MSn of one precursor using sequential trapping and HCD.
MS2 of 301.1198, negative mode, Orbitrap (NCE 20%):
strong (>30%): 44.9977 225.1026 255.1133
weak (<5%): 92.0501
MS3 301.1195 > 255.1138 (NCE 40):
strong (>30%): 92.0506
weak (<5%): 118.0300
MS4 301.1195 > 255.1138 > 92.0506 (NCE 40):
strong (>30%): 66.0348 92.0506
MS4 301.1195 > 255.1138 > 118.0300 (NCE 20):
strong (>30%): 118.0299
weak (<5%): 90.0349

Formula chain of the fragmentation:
C16H17N2O4- -(CH2O2)-> C15H15N2O2- -(C9H9NO2)-> C6H6N-
C16H17N2O4- -(CH2O2)-> C15H15N2O2- -(C8H11NO)-> C7H4NO-
{"adduct": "[M+HCOO]-", "formula": "C15H16N2O2", "smiles": "O=C(Cc1cccnc1)NC(CO)c1ccccc1"}
